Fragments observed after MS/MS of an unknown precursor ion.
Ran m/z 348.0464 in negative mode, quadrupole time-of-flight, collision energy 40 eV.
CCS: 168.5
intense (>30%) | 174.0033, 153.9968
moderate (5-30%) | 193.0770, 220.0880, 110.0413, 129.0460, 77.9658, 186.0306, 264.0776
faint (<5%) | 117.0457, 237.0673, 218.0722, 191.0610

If [M-H]- is correct, the neutral compound is 348.0464 + 1.0073 = 349.0537 Da.
Formula: C15H12FN3O4S, +1.2 ppm, RDBE 11 (one of 107 candidates at 10 ppm).
Product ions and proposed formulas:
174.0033 C6H5FNO2S-, loss of C9H6N2O2
153.9968 C6H4NO2S-, loss of C9H7FN2O2
129.0460 C8H5N2-, loss of C7H6FNO4S
117.0457 C7H5N2-, loss of C8H6FNO4S
77.9658 NO2S-, loss of C15H11FN2O2
Interpreted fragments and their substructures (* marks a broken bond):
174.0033 *NS(=O)(=O)c1ccccc1F
153.9968 *NS(=O)(=O)c1ccccc1*
129.0460 *Cc1nc2cc(*)ccc2[nH]1
117.0457 *c1ccc2[nH]c(*)nc2c1
Our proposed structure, O=C(O)c1ccc2[nH]c(CNS(=O)(=O)c3ccccc3F)nc2c1, matches the formula C15H12FN3O4S.
